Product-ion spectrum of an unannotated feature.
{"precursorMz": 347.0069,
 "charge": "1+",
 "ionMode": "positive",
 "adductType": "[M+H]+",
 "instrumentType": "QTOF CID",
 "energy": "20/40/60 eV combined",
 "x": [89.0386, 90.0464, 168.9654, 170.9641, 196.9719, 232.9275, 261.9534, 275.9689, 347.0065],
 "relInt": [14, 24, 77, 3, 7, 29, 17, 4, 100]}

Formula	C12H15BrN2O3S
Smiles	CC(=O)NC1CN(S(=O)(=O)c2cccc(C)c2Br)C1
